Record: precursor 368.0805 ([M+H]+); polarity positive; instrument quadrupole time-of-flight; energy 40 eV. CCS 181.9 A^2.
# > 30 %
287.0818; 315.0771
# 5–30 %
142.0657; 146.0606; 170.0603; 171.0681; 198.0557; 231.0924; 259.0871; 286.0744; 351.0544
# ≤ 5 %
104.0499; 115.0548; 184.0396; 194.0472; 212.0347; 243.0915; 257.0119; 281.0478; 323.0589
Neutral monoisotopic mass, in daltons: 367.0724
Precursor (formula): C19H15ClN3O3+
Fragmentation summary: 315.0771 C19H11N2O3+, 287.0818 C18H11N2O2+, 259.0871 C17H11N2O+
Note: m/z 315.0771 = C19H11N2O3+
Precursor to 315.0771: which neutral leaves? ClH4N
Candidate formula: C19H14ClN3O3
Double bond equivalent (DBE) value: 14
Functional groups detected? amide, benzene ring, pyridine, aryl chloride
Please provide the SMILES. NC(=O)c1ccc(Cl)c(NC(=O)c2ccnc(Oc3ccccc3)c2)c1
